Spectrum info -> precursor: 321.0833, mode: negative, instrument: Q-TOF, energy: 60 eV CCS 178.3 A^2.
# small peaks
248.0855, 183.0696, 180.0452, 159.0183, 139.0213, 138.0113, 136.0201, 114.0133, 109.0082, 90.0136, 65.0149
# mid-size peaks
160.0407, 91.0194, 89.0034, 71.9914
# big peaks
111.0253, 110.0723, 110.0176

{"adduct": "[M-H]-", "formula": "C14H15FN4O2S", "precursor_ion": "C14H14FN4O2S-", "smiles": "C(=O)(c1ccc(O)cc1F)N1CCN(c2nc(C)ns2)CC1"}
